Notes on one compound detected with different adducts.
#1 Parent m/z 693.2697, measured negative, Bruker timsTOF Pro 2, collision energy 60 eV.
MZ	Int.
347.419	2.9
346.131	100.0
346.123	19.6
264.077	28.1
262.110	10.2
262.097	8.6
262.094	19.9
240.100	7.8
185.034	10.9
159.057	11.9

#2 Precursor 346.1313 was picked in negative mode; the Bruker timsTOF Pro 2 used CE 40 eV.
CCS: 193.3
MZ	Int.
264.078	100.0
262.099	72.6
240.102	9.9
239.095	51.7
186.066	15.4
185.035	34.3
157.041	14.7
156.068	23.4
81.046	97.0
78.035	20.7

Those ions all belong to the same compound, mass 347.1385 from 693.2697 as [2M-H]-, 347.1386 from 346.1313 as [M-H]-.
Identify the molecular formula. C19H17N5O2
Exercise: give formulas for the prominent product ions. from the [2M-H]- precursor, 346.131 C19H16N5O2-; 264.077 C15H10N3O2-; 262.110 C15H12N5-; 159.057 C9H7N2O-
SMILES: Cc1cc(C(=O)Nc2ccc3c(c2)CCN3C(=O)c2cccnc2)[nH]n1
